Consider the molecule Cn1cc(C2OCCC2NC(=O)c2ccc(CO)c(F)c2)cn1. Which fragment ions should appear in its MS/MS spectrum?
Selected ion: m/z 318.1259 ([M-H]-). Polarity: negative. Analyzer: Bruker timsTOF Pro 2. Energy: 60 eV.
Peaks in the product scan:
105.035: 100
81.046: 15 (C4H5N2-)
77.039: 13 (C6H5-)
75.025: 12
125.041: 12 (C7H6FO-)
119.027: 3
120.031: 3 (C6H4N2O-)
77.042: 3
81.049: 2
95.031: 2 (C6H4F-)
157.052: 2 (C10H7NO-)
Ion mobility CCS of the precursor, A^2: 180.2
